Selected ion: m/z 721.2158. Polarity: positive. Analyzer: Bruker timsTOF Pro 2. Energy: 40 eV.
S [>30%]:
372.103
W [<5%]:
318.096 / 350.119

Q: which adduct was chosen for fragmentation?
[2M+Na]+
State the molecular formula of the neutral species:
C18H17F2NO4
